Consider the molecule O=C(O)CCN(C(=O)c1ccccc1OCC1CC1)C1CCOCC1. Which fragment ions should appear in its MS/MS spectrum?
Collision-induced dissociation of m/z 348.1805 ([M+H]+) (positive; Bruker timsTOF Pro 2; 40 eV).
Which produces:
175.076 | 6; 174.113 | 35; 147.081 | 5; 133.029 | 8; 121.029 | 100; 114.092 | 10; 102.055 | 9; 93.034 | 4; 91.055 | 3; 90.055 | 2; 85.065 | 2; 84.045 | 3
Ion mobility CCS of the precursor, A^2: 178.8
